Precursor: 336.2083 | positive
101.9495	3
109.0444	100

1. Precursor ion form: [M+H]+
2. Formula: C18H26FN3O2
3. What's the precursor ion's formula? C18H27FN3O2+
4. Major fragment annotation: 109.0444 C7H6F+
5. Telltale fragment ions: 109.0444 = fluorobenzyl
6. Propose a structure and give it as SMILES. CCC(CC)NC(=O)NCC1CC(=O)N(Cc2ccc(F)cc2)C1
7. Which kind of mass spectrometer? Orbitrap ID-X
8. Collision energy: NCE 60%
